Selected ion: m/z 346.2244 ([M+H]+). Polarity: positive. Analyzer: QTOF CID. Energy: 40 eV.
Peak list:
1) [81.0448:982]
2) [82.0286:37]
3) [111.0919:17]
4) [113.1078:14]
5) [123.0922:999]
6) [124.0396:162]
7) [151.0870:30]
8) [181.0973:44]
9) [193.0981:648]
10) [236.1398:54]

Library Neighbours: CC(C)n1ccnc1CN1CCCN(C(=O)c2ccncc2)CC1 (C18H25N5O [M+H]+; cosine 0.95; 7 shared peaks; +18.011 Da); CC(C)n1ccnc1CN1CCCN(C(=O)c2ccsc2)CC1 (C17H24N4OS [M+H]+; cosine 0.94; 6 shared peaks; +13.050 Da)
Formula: C18H27N5O2
Fragments: 236.1398 C12H18N3O2+; 193.0981 C10H13N2O2+; 124.0396 C6H6NO2+; 123.0922 C7H11N2+; 81.0448 C4H5N2+
Groups: amide, tertiary amine, imidazole
Smiles: Cc1noc(C)c1C(=O)N1CCCN(Cc2nccn2C(C)C)CC1
